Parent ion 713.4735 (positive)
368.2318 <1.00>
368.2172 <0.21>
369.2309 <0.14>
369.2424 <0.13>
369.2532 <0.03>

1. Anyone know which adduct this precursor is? [2M+Na]+
2. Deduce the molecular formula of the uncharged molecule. C20H31N3O2
3. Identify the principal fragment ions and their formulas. 368.2318 C20H31N3NaO2+
4. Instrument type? Bruker timsTOF Pro 2
5. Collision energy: 40 eV
6. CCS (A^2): 279.6
